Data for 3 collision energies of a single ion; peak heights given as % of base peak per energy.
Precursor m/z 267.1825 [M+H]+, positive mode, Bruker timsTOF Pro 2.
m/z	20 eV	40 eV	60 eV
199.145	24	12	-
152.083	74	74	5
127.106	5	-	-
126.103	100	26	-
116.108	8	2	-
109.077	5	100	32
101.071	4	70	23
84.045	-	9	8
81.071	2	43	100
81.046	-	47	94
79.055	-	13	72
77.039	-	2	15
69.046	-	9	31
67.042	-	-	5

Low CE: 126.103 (C6H12N3+) most intense. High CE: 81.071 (C6H9+) most intense.
formula: C13H22N4O2
smiles: CC(Cn1cccn1)NC(=O)NC1CCC(O)CC1
